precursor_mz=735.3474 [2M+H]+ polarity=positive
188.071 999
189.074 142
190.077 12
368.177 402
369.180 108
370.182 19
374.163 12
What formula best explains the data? C21H22FN3O2. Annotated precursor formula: C42H45F2N6O4+. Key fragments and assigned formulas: 368.177 C21H23FN3O2+. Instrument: Bruker timsTOF Pro 2. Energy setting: 40 eV. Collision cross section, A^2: 278.2.
